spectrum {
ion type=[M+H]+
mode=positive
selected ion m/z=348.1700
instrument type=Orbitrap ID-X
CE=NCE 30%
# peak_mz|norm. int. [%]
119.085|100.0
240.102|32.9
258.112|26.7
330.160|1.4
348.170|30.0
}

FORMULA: C21H21N3O2
PRECURSOR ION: C21H22N3O2+
FRAGMENTS: 240.102 C15H14NO2+; 119.085 C9H11+
SMILES: N(C(=O)c1cccn(Cc2cc(C)ccc2C)c1=O)c1cccc(C)n1
